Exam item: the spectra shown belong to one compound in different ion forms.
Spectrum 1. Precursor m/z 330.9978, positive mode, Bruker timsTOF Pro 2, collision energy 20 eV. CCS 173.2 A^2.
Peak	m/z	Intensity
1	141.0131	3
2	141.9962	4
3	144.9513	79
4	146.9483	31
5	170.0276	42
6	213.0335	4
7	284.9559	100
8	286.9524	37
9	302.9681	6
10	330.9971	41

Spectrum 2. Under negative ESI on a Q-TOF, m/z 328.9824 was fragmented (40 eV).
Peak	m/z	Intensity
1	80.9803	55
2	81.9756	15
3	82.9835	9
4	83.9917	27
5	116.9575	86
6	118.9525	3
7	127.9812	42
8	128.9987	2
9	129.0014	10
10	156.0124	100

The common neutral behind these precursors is 329.9905 from 330.9978 as [M+H]+; 329.9897 from 328.9824 as [M-H]-.
- Elemental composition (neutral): C12H11ClN2O3S2
- Key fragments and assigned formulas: from the [M+H]+ precursor, 302.9681 C10H8ClN2O3S2+, 284.9559 C10H6ClN2O2S2+, 213.0335 C8H9N2O3S+, 170.0276 C7H8NO2S+, 144.9513 C5H2ClOS+
- What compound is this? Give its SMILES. CCOC(=O)c1csc(CNC(=O)c2ccc(Cl)s2)n1
